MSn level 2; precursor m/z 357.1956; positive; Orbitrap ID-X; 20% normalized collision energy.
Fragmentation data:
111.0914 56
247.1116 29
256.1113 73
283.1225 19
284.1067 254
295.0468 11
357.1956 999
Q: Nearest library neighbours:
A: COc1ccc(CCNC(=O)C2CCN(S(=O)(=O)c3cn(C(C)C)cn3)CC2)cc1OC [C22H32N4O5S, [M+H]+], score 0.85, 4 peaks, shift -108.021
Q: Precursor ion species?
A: [M+H]+
Q: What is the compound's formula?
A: C16H28N4O3S
Q: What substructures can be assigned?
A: amide, sulfonamide, piperidine, imidazole
Q: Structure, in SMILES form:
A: C1CC(C(=O)NC(C)CC)CCN1S(=O)(=O)c1cn(C(C)C)cn1
Q: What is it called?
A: N-(BUTAN-2-YL)-1-{[1-(PROPAN-2-YL)-1H-IMIDAZOL-4-YL]SULFONYL}PIPERIDINE-4-CARBOXAMIDE
